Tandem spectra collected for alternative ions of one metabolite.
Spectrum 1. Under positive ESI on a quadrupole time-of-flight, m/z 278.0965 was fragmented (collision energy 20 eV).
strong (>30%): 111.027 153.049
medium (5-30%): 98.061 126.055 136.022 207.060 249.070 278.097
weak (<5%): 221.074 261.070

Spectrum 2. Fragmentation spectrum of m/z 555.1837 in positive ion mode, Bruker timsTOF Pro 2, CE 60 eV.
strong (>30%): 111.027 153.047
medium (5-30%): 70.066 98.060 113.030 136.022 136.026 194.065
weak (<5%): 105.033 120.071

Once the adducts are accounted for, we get 277.0892 from 278.0965 as [M+H]+, 277.0882 from 555.1837 as [2M+H]+.
FORMULA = C13H15N3O2S
FRAGMENTS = from the [M+H]+ precursor, 249.070 C12H13N2O2S+; 207.060 C10H11N2OS+; 153.049 C7H9N2S+; 111.027 C6H7S+; 98.061 C5H8NO+
SMILES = c1cc(C)sc1Cc1noc(C2CCC(=O)NC2)n1
